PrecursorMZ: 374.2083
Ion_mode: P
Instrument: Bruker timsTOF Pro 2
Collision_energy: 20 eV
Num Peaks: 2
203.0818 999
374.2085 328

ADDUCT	[M+H]+
FORMULA	C20H27N3O4
SMILES	CC1C(=O)Nc2cc(C(=O)N3CCOCC4(CCOCC4)C3)ccc2N1C
